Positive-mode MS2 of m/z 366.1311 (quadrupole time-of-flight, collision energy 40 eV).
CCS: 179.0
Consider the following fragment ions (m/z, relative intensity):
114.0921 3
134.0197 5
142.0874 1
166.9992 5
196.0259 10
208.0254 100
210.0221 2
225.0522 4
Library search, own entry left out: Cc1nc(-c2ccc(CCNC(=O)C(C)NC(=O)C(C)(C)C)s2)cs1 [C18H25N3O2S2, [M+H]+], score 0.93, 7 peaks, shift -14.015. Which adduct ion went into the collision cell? [M+H]+. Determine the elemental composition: C17H23N3O2S2. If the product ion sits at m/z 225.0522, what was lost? C7H11NO2. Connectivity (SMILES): C(=O)(NCC(=O)NCCc1ccc(-c2csc(C)n2)s1)C(C)(C)C.
